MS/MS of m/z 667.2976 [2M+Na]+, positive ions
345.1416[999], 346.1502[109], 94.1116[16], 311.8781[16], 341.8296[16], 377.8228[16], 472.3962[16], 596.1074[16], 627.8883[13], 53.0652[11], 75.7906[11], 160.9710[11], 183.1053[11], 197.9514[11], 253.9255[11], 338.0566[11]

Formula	C16H22N2O5
Fragments	345.1416 C16H22N2NaO5+
Smiles	O=C(O)C(CNC(=O)c1ncc(C)cc1OC)C1CCOCC1
Instrument	Bruker timsTOF Pro 2
Collision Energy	20 eV
Ccs	254.2
